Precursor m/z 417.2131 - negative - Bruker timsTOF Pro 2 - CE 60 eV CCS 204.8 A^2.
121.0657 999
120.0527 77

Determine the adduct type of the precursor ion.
[M+HCOO]-
Formulas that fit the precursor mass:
C19H32O7 (+0.3 ppm), C10H26F2N10O3 (-2.3 ppm), C18H27F3N4O (+3.2 ppm), C20H28N4O3 (-3.3 ppm), C14H34FN4O2PS (+6.7 ppm); 49 CHNOPSFCl formulas within 10 ppm
Give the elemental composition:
C20H28N4O3
Major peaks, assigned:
121.0657 C8H9O-
Canonical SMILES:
Cc1cc(C)cc(OCCNC(=O)N2CCOC(C)(c3cnn(C)c3)C2)c1
